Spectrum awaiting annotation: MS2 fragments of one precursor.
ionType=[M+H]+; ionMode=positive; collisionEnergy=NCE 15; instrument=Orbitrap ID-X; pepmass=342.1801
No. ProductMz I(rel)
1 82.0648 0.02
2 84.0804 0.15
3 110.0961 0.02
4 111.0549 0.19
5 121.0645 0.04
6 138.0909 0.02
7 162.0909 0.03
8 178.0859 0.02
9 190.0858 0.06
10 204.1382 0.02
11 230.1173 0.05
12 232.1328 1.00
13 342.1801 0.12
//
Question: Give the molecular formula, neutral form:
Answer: C19H23N3O3
Question: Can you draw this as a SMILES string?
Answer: Cc1cnc(OC2CCN(C(=O)C(C)Oc3ccccc3)CC2)nc1
